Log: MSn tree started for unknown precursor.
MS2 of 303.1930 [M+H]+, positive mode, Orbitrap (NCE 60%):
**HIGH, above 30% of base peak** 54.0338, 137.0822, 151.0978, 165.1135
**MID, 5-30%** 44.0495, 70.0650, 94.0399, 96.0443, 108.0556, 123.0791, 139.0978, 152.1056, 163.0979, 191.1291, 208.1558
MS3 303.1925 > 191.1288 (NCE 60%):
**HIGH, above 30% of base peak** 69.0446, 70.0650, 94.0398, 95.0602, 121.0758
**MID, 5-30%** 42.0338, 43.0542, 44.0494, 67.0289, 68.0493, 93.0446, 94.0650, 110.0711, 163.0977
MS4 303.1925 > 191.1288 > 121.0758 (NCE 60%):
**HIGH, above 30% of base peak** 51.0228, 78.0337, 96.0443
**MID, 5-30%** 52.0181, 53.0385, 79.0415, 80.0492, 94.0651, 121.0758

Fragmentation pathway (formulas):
C15H23N6O+ -(C5H8N2O)-> C10H15N4+ -(C3H6N2)-> C7H9N2+
1. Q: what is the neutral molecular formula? C15H22N6O
2. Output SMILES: CCNc1nccc(N2CCN(Cc3cnoc3C)CC2)n1
